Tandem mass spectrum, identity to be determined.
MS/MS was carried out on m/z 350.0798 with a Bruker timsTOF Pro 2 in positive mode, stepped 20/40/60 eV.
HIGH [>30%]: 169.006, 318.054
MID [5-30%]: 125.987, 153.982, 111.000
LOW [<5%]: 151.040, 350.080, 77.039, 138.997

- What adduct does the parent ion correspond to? [M+H]+
- what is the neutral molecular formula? C17H16ClNO5
- Assigned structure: COC(=O)c1ccc(NC(=O)c2c(Cl)cccc2OC)cc1OC
